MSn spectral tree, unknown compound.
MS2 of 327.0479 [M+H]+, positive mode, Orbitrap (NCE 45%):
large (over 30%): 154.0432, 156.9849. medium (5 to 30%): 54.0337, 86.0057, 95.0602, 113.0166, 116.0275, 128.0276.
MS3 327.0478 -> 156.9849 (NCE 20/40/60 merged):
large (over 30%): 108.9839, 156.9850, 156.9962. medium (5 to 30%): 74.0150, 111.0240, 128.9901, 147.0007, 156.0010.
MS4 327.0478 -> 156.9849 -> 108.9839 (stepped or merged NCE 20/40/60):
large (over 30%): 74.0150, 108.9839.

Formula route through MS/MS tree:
C13H13ClFN4OS+ -(C6H10N4S)-> C7H3ClFO+ -(CHFO)-> C6H2Cl+
Identify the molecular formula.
C13H12ClFN4OS
Annotation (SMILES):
Cc1nnc(N2CC(NC(=O)c3cc(F)cc(Cl)c3)C2)s1
